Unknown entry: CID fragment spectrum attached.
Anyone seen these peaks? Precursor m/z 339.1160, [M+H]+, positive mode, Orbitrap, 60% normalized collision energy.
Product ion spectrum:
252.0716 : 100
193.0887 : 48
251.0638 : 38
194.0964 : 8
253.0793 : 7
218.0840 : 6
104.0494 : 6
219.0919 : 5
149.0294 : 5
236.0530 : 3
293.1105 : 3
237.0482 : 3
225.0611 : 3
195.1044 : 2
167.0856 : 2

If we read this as [M+H]+, the neutral should be 339.1160 - 1.0073 = 338.1087 Da.
How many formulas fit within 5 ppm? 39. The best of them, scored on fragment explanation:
C19H18N2O2S -0.5 ppm, 100%
C9H16F2N8O2S +0.7 ppm, 98%
C12H21ClFN4O2P +3.7 ppm, 72%
C12H15FN8OS +4.0 ppm, 99%
Under C19H18N2O2S, m/z 293.1105 reads as C18H17N2S+; under C12H15FN8OS it has no valid formula.
Taking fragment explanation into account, C19H18N2O2S ranks highest (-0.5 ppm; RDBE 12).
Which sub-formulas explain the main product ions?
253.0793 C15H13N2S+, loss of C4H6O2
252.0716 C15H12N2S+, loss of C4H7O2
251.0638 C15H11N2S+, loss of C4H8O2
219.0919 C15H11N2+, loss of C4H8O2S
218.0840 C15H10N2+, loss of C4H9O2S
Portions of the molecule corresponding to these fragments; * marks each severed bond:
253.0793 *Sc1nc(-c2ccccc2)c(-c2ccccc2)[nH]1
252.0716 *Sc1nc(-c2ccccc2)c(-c2ccccc2)[nH]1
251.0638 *Sc1nc(-c2ccccc2)c(-c2ccccc2)[nH]1
219.0919 *c1nc(-c2ccccc2)c(-c2ccccc2)[nH]1
Structure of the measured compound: 2-[(4,5-diphenyl-1H-imidazol-2-yl)sulfanyl]butanoic acid, C19H18N2O2S, CCC(Sc1nc(-c2ccccc2)c(-c2ccccc2)[nH]1)C(=O)O.
